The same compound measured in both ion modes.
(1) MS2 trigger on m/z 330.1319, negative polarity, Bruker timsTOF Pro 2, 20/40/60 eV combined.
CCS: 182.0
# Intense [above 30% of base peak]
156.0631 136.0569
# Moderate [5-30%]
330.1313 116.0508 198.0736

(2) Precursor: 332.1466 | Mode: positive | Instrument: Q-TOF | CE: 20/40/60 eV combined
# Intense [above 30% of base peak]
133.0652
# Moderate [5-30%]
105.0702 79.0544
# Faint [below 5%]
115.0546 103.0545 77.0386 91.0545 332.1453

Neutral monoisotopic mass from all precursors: 331.1392 from 330.1319 as [M-H]-; 331.1393 from 332.1466 as [M+H]+.
{"formula": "C19H19F2NO2", "fragments": "from the [M-H]- precursor, 198.0736 C10H10F2NO-, 156.0631 C8H8F2N-, 136.0569 C8H7FN-, 116.0508 C8H6N-", "smiles": "CC(F)(F)c1cccc(NC(=O)CC2OCCc3ccccc32)c1"}
